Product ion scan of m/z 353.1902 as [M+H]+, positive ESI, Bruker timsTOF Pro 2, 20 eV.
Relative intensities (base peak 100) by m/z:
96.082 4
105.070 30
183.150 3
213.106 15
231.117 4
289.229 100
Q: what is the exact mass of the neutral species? 352.1821
Precursor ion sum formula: C18H29N2O3S+
Product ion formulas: 213.106 C10H17N2OS+; 105.070 C8H9+; 96.082 C6H10N+
Identify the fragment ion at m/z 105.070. C8H9+
What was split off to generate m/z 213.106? C8H12O2
Give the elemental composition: C18H28N2O3S
What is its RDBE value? 6
Which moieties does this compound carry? amide; sulfonamide; benzene ring; piperidine
Propose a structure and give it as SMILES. N1(S(=O)(=O)Cc2cccc(C)c2)CCCC(CNC(=O)C(C)C)C1
